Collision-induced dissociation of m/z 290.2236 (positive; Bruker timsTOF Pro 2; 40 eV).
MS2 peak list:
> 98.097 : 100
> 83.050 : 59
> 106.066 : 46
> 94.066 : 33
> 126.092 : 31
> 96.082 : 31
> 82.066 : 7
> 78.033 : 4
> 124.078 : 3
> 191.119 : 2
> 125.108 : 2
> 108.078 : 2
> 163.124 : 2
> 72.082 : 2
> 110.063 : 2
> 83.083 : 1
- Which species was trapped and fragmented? [M+H]+
- What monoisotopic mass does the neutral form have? 289.2154
- What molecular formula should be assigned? C17H27N3O
- Best-matching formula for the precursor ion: C17H28N3O+
- Peak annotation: 106.066 C7H8N+; 98.097 C6H12N+; 83.050 C5H7O+
- IHD? 6
- Which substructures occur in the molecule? amide, tertiary amine, pyridine, pyrrolidine
- Report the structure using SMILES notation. CCCN(CCc1ccccn1)C(=O)C1CN(C)CC1C
